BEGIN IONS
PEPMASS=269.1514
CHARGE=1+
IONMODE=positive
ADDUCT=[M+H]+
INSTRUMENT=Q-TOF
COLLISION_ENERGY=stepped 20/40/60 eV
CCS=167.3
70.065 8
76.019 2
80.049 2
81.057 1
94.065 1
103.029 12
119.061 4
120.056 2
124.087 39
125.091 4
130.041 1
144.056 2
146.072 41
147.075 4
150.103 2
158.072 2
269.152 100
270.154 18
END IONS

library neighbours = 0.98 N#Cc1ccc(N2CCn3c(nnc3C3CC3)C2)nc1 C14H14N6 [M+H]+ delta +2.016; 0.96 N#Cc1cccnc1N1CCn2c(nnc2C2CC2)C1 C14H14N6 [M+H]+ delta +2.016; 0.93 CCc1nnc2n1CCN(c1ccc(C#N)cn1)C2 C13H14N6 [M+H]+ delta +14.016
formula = C14H16N6
fragments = 146.072 C8H8N3+; 124.087 C6H10N3+; 119.061 C7H7N2+; 103.029 C6H3N2+
rdbe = 10
smiles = CC(C)c1nnc2n1CCN(c1ccc(C#N)cn1)C2
